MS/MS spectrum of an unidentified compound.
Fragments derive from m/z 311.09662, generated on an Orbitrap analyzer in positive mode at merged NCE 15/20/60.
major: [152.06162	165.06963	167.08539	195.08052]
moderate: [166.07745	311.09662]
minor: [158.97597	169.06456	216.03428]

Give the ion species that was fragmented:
[M+H]+
Determine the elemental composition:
C16H14N4OS
Tentative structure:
Cn1nnnc1SC(C(=O)c1ccccc1)c1ccccc1
